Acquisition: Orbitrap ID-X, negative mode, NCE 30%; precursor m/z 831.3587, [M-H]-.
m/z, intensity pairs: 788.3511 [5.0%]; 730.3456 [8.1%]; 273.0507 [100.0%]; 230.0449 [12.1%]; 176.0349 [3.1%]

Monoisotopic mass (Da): 832.3657
What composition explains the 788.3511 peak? C42H46N9O7-
What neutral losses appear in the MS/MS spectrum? CHNO (isocyanic acid) to 788.3511
Neutral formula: C43H48N10O8
IHD? 25
What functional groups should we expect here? amide, imide, ketone, tertiary amine, benzene ring, pyridine, piperazine
Which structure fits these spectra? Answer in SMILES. CC(=O)c1c(C)c2cnc(Nc3ccc(N4CCN(CCCCNC(=O)COc5cccc6c5C(=O)N(C5CCC(=O)NC5=O)C6=O)CC4)cn3)nc2n(C2CCCC2)c1=O
Identity: BSJ-03-204
